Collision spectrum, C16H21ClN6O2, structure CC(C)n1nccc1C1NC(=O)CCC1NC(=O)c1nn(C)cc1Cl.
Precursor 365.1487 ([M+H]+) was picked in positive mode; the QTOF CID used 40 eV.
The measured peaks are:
strong (>30%): 136.087 143.001
medium (5-30%): 164.082
weak (<5%): 147.056 178.133 260.070 288.064
